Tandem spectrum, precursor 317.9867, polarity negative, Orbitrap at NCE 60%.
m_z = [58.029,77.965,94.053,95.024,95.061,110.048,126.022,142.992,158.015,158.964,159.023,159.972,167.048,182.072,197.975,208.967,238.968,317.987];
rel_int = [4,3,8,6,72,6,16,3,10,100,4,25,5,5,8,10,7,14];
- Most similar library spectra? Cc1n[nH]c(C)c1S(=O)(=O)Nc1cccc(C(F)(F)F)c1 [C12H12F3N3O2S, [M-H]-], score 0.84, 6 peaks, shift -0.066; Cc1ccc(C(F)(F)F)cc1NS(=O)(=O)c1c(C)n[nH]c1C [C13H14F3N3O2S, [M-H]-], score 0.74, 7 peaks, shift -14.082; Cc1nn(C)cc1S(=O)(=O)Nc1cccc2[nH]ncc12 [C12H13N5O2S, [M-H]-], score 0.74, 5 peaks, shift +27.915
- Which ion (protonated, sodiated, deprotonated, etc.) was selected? [M-H]-
- Calc. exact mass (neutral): 318.9949
- Predicted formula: C11H11Cl2N3O2S
- Which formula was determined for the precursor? C11H10Cl2N3O2S-
- Identify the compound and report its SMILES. Cc1nn(C)cc1S(=O)(=O)Nc1ccc(Cl)c(Cl)c1
